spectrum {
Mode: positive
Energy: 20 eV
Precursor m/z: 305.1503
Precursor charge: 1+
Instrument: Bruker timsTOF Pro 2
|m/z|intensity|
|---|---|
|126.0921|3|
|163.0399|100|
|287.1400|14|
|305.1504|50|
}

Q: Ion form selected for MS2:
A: [M+H]+
Q: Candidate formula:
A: C16H20N2O4
Q: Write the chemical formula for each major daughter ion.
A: 287.1400 C16H19N2O3+, 163.0399 C9H7O3+
Q: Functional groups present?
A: amide; lactam; benzene ring
Q: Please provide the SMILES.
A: CN1CCC(CNC(=O)c2cccc3c2OCCO3)CC1=O
